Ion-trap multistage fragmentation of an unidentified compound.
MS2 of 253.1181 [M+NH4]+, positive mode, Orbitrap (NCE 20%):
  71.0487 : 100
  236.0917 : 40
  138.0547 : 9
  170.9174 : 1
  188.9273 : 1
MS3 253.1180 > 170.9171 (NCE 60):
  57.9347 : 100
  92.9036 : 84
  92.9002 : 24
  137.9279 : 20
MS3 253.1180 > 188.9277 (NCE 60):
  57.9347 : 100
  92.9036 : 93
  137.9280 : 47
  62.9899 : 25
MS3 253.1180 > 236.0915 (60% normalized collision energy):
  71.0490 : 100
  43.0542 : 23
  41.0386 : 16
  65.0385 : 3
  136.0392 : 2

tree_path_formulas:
C12H17N2O4+ -(H3N)-> C12H14NO4+
Formula: C12H13NO4
Smiles: O=C(O)c1cccc(NC(=O)C2CCCO2)c1
